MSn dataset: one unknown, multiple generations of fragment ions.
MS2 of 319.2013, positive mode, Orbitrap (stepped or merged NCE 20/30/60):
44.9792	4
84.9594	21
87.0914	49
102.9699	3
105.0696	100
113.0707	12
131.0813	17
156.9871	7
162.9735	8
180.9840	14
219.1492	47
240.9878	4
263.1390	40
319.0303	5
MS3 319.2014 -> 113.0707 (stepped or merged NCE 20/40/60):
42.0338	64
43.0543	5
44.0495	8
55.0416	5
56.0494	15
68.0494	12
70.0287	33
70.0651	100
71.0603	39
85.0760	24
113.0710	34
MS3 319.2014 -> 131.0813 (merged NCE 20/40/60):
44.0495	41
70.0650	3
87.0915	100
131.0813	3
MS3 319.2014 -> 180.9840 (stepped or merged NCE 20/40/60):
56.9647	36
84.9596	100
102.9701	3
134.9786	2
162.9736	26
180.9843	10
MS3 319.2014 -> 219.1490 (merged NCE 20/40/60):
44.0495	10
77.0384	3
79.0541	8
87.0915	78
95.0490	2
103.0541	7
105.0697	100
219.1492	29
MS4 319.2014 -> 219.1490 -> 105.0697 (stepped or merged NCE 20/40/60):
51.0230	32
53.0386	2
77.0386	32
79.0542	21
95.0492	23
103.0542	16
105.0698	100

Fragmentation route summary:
C18H27N2O3+ -(C13H18O2)-> C5H9N2O+
C18H27N2O3+ -(C13H16O)-> C5H11N2O2+
C18H27N2O3+ -(C5H8O2)-> C13H19N2O+ -(C5H10N2O)-> C8H9+
- which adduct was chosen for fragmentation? [M+H]+
- Which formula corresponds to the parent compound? C18H26N2O3
- Compound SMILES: CC(C(=O)N1CCN(C(=O)OC(C)(C)C)CC1)c1ccccc1
